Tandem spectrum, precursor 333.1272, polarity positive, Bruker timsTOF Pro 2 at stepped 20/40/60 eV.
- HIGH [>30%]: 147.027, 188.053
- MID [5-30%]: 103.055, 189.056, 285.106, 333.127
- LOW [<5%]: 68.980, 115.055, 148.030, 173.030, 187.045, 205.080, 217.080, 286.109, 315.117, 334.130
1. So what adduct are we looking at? [M+H]+
2. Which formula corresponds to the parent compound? C17H20N2O3S
3. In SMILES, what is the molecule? Cc1nc(-c2cccc(CNC(=O)C3(O)CCOCC3)c2)cs1
